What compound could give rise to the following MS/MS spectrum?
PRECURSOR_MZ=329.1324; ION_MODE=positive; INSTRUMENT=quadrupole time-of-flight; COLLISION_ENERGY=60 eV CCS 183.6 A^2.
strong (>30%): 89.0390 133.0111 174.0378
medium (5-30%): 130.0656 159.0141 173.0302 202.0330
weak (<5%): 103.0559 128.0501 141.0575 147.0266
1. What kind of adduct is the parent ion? [M+H]+
2. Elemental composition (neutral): C18H20N2O2S
3. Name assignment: rac-4-(2-methyl-1,3-thiazol-4-yl)-N-[(1R,2R)-2-(oxolan-2-yl)cyclopropyl]benzamide
4. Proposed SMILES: c1(-c2csc(C)n2)ccc(C(=O)NC2CC2C2CCCO2)cc1
